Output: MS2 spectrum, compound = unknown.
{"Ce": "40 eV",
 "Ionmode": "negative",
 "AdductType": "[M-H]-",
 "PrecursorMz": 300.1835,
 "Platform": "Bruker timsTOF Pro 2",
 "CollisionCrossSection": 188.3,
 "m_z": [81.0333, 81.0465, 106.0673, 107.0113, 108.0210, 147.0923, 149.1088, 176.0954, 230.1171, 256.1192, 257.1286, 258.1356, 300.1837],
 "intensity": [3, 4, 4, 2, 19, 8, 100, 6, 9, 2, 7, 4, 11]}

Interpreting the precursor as [M-H]- gives M = 300.1835 + 1.0073, i.e. 301.1908 Da.
My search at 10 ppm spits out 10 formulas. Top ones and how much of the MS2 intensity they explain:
C8H25ClFN9 +0.8 ppm, 92%
C16H23N5O +1.7 ppm, 100%
C13H24FN5O2 -2.1 ppm, 86%
C14H28N3O2P -3.8 ppm, 93%
C13H27N5OS -9.5 ppm, 83%
Formula C16H23N5O matches the most product ion signal (+1.7 ppm, 8 rings plus double bonds).
Diagnostic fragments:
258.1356 C13H16N5O-, loss of propene (C3H6)
257.1286 C13H15N5O-, loss of C3H7
230.1171 C12H14N4O-, loss of C4H8N
176.0954 C8H10N5-, loss of C8H12O
149.1088 C9H13N2-, loss of C7H9N3O
147.0923 C9H11N2-, loss of C7H11N3O
108.0210 C4H2N3O-, loss of C12H20N2
The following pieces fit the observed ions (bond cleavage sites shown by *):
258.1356 *n1cc(NC(=O)c2cc(C3CCCCC3)[nH]n2)cn1
257.1286 *n1cc(NC(=O)c2cc(C3CCCCC3)[nH]n2)cn1
149.1088 *c1cc(C2CCCCC2)[nH]n1
147.0923 *c1cc(C2CCCCC2)[nH]n1
Spectrum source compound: CC(C)n1cc(NC(=O)c2cc(C3CCCCC3)[nH]n2)cn1, C16H23N5O.
